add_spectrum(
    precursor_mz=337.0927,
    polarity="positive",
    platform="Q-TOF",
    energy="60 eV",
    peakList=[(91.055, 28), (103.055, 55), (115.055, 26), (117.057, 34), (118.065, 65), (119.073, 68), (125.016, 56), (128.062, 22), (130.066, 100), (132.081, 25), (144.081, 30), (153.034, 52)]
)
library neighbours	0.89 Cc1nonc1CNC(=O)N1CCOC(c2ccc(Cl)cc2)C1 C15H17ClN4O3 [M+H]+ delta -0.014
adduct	[M+H]+
candidate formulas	C14H16ClF3N2O2 (+0.5 ppm), C10H12N10O2S (-3.3 ppm), C11H16F4O7 (+6.6 ppm); 94 CHNOPSFCl formulas within 10 ppm
formula	C14H16ClF3N2O2
fragments	130.066 C9H8N+; 119.073 C8H9N+; 118.065 C8H8N+
smiles	CC(NC(=O)N1CCOC(c2ccc(Cl)cc2)C1)C(F)(F)F
